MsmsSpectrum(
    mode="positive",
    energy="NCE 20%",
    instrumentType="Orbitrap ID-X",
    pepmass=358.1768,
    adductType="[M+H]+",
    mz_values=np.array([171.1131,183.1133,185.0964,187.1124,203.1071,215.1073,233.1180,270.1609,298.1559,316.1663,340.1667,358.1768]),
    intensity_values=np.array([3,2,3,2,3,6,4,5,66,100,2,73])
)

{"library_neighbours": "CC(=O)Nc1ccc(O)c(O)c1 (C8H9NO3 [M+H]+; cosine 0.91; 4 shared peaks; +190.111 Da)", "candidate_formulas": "C14H26F3N3O2S (-0.7 ppm), C19H23N3O4 (+1.9 ppm), C13H24N7O3P (+4.8 ppm); 26 CHNOPSFCl formulas within 5 ppm", "formula": "C19H23N3O4", "fragments": "316.1663 C17H22N3O3+, 298.1559 C17H20N3O2+, 270.1609 C16H20N3O+, 171.1131 C8H15N2O2+", "rdbe": "10", "smiles": "CC(=O)N1c2ccccc2C2(O)CC3C(=O)NC(CC(C)C)C(=O)N3C12", "name": "Protubonine A"}
